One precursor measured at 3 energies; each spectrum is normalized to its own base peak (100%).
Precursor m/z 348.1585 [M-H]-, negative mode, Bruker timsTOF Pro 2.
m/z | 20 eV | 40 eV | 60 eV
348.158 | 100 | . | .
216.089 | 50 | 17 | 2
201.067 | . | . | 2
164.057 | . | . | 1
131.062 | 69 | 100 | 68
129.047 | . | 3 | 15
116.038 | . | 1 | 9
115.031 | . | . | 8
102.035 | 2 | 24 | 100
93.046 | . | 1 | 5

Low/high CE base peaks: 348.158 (C18H18N7O-) / 102.035 (C7H4N-).
FORMULA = C18H19N7O
SMILES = CN(c1cccc(C#N)c1)C1CCN(c2nc3c(cnn3C)c(=O)[nH]2)C1
NAME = 3-[methyl(1-{1-methyl-4-oxo-1H,4H,5H-pyrazolo[3,4-d]pyrimidin-6-yl}pyrrolidin-3-yl)amino]benzonitrile
